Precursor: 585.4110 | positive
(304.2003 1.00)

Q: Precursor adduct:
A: [2M+Na]+
Q: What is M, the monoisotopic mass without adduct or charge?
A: 281.2103
Q: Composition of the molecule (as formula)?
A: C15H27N3O2
Q: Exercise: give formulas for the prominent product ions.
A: 304.2003 C15H27N3NaO2+
Q: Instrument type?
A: Bruker timsTOF Pro 2
Q: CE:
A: 40 eV
Q: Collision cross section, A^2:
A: 247.1
